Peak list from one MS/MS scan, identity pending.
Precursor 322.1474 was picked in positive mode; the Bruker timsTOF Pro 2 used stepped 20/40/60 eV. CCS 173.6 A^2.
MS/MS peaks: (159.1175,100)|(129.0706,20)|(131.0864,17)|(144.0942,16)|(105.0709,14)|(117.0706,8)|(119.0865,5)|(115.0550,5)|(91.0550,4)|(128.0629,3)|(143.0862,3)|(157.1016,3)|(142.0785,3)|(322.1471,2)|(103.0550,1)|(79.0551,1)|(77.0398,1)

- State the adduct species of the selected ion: [M+H]+
- Formula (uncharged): C17H23NO3S
- Elucidated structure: Cc1cccc2c1CC(C)(C)N(C(=O)CS(=O)(=O)C1CC1)C2
